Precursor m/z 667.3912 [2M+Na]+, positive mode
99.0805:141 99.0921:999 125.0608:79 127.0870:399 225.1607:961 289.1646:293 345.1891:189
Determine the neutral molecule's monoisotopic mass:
322.2005
Empirical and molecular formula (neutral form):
C16H26N4O3
Hydrogen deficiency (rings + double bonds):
6
Name:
1-[(5-ethyl-1,2,4-oxadiazol-3-yl)methyl]-4-(2-methyloxane-3-carbonyl)piperazine
Structure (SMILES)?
CCc1nc(CN2CCN(C(=O)C3CCCOC3C)CC2)no1
MS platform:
Bruker timsTOF Pro 2
Which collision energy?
60 eV
CCS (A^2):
268.7
